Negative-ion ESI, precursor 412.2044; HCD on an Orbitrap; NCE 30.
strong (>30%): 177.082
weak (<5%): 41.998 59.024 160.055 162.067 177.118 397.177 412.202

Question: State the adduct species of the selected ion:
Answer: [M-H]-
Question: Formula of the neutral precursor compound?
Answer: C23H28FN3O3
Question: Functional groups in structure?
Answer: methoxy, urea, benzene ring, indole, aryl fluoride
Question: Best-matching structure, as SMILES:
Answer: COc1ccc(C(NC(=O)NCCc2c[nH]c3ccc(F)cc23)C(C)C)cc1OC
